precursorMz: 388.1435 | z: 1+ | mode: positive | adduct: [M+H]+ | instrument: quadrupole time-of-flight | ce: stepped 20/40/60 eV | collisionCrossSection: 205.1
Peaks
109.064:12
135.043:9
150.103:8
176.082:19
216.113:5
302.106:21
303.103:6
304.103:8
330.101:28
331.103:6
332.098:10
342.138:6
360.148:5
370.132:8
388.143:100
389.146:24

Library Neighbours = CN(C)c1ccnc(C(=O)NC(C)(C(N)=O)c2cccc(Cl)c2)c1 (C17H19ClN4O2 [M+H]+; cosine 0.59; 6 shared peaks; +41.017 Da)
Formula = C20H22ClN3O3
Smiles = CC1CN(c2ccc(NC(=O)C3Cc4cc(Cl)ccc4O3)cn2)CC(C)O1
